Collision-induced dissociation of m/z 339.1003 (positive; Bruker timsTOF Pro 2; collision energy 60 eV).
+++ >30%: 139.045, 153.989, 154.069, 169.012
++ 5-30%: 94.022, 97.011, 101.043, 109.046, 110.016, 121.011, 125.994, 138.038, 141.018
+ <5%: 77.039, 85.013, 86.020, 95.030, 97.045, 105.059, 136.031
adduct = [M+H]+
formula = C16H19FN2OS2
smiles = CCc1nc(CCNC(=O)c2c(F)cccc2SC)sc1C
